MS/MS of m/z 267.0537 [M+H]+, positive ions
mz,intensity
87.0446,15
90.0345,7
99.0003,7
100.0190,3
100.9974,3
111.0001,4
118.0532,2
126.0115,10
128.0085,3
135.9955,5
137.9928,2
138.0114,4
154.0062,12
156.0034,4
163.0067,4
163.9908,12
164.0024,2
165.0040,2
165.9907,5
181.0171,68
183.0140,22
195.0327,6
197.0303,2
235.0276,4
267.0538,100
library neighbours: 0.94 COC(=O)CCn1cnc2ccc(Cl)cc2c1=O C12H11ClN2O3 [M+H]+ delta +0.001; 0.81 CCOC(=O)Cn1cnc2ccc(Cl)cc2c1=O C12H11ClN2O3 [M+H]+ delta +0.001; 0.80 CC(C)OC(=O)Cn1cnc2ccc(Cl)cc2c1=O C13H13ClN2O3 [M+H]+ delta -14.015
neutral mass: 266.0458
formula: C12H11ClN2O3
fragments: 195.0327 C9H8ClN2O+; 181.0171 C8H6ClN2O+; 163.9908 C8H3ClNO+; 163.0067 C8H4ClN2+; 87.0446 C4H7O2+
smiles: COC(=O)CCn1cnc2cc(Cl)ccc2c1=O
instrument: Bruker timsTOF Pro 2
collision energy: 20/40/60 eV combined
ccs: 155.8
